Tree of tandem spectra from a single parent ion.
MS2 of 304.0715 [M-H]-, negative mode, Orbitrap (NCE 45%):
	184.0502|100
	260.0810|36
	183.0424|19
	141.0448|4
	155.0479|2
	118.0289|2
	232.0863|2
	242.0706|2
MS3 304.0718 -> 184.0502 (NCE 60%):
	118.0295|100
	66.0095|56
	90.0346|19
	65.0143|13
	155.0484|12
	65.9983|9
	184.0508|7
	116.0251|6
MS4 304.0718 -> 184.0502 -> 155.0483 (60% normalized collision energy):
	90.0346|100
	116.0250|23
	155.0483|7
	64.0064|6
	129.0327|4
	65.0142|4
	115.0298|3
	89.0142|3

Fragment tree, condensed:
C17H10N3O3- -(C7H4O2)-> C10H6N3O- -(CHO)-> C9H5N3-
What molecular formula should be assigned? C17H11N3O3. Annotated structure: O=C(O)c1cccc(Nc2ncnc3c2oc2ccccc23)c1.
